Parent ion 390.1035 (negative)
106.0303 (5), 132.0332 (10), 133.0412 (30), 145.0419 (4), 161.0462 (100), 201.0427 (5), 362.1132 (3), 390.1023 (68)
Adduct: [M-H]-
Candidate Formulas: C13H22F4N3O2PS (+0.3 ppm), C20H17N5O2S (+1.2 ppm), C11H24Cl2FN7OS (-4.2 ppm); 140 CHNOPSFCl formulas within 10 ppm
Formula: C20H17N5O2S
Smiles: O=C(COc1ccc(-n2cnnn2)cc1)NC(c1ccccc1)c1cccs1
Instrument: Bruker timsTOF Pro 2
Collision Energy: 20 eV
Ccs: 201.3
